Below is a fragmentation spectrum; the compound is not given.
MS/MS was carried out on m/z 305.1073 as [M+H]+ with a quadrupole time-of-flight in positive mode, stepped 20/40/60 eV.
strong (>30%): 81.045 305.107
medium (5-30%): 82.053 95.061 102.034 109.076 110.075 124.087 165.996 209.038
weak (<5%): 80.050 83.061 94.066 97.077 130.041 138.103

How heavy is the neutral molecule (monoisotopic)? 304.0994. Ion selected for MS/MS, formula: C14H17N4O2S+. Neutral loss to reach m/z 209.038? C5H8N2. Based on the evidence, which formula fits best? C14H16N4O2S. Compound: 3-cyano-N-[(1-ethyl-1H-pyrazol-5-yl)methyl]-N-methylbenzene-1-sulfonamide. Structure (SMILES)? CCn1nccc1CN(C)S(=O)(=O)c1cccc(C#N)c1.
